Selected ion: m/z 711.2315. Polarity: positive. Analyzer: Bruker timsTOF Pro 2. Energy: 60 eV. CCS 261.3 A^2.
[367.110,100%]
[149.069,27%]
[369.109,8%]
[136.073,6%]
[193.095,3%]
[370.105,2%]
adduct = [2M+Na]+
formula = C15H21FN2O4S
fragments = 149.069 C6H10N2NaO+, 136.073 C6H11NNaO+
smiles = CNC(=O)C1(COC)CCCN1S(=O)(=O)c1ccc(F)cc1C
